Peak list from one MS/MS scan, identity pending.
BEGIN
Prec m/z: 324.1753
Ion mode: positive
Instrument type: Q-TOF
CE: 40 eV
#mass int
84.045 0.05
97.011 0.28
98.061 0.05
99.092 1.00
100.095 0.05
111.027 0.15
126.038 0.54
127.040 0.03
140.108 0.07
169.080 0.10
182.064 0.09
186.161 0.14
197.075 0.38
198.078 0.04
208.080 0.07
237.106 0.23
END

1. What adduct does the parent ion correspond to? [M+H]+
2. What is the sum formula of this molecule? C16H25N3O2S
3. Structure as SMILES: CC(C)NC(=O)CN1CCN(C(=O)CCc2ccsc2)CC1
4. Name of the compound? N-(propan-2-yl)-2-{4-[3-(thiophen-3-yl)propanoyl]piperazin-1-yl}acetamide
